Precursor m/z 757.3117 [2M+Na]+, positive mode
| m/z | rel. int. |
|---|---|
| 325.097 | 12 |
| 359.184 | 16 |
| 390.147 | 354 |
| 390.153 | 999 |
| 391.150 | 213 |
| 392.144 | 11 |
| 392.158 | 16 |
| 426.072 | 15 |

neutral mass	367.1620
formula	C17H20F3N5O
instrument	Bruker timsTOF Pro 2
collision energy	20 eV
ccs	258.3
